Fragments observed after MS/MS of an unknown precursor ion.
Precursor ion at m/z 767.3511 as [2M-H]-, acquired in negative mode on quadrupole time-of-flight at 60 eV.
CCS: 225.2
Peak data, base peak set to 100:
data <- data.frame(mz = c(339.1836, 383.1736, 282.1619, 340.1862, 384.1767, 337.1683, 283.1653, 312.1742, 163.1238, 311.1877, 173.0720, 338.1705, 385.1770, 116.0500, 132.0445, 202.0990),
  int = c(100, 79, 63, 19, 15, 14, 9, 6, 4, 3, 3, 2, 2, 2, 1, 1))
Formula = C20H24N4O4
Groups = carboxylic acid, amide, benzene ring, pyrazole
Smiles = Cn1cc(C(=O)Nc2ccc(C(=O)NCC(=O)O)cc2)c(C2CCCCC2)n1
